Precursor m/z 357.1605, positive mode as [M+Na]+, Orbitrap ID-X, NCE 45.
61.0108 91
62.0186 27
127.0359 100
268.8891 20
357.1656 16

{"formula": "C18H26N2O2S", "rdbe": "7", "smiles": "CCCCN(CCCC)C(=O)CCn1c(=O)sc2ccccc21"}
